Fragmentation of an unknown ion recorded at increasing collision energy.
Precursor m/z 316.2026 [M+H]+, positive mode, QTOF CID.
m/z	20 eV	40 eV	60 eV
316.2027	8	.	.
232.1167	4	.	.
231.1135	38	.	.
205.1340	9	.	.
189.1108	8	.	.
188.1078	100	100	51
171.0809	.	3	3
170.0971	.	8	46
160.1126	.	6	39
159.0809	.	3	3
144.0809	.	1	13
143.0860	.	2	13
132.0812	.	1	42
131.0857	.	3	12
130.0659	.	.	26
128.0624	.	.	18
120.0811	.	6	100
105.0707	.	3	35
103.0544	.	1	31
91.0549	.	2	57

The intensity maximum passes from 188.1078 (C12H14NO+) at low energy to 120.0811 (C8H10N+) at high energy.
Fragments	231.1135 C13H15N2O2+, 188.1078 C12H14NO+, 170.0971 C12H12N+, 160.1126 C11H14N+, 144.0809 C10H10N+, 143.0860 C11H11+, 132.0812 C9H10N+, 131.0857 C10H11+
Formula	C18H25N3O2
Smiles	CC1(C)CCN1C(=O)NC(CN1CCCC1=O)c1ccccc1
